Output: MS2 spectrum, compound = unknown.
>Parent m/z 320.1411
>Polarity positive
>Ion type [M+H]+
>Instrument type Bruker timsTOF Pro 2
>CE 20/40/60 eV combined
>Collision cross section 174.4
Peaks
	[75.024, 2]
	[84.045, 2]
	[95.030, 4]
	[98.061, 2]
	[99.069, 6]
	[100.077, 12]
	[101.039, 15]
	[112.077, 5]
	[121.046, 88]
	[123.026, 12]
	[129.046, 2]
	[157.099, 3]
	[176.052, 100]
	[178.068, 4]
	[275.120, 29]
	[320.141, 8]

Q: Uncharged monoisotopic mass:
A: 319.1332
Q: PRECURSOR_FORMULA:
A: C16H19FN3O3+
Q: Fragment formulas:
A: 275.120 C15H16FN2O2+, 176.052 C10H7FNO+, 100.077 C5H10NO+
Q: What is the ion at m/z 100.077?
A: C5H10NO+
Q: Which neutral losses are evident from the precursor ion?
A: CH3NO (formamide (or NH3 + CO)) to 275.120
Q: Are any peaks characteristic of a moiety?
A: 100.077 = methylene-morpholinium
Q: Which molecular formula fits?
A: C16H18FN3O3
Q: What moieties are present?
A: amide, tertiary amine, benzene ring, morpholine, aryl fluoride
Q: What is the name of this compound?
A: (2R,3S)-4-{[5-(4-fluorophenyl)-1,3-oxazol-2-yl]methyl}-2-methylmorpholine-3-carboxamide
Q: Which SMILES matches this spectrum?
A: C1(C(N)=O)C(C)OCCN1Cc1ncc(-c2ccc(F)cc2)o1
